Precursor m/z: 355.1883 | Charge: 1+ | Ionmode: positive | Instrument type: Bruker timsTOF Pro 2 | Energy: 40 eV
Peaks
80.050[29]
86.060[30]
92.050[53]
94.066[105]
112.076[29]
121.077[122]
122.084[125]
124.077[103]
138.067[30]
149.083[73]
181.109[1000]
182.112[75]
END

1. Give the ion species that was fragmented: [M+H]+
2. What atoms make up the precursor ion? C18H23N6O2+
3. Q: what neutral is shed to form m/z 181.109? C10H10N2O
4. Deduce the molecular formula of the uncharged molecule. C18H22N6O2
5. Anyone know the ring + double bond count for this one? 11
6. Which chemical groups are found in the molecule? methoxy, tertiary amine, benzene ring, pyrrolidine
7. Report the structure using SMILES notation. COC1CN(Cc2nc(CCc3ccccc3)no2)CC1c1c[nH]nn1
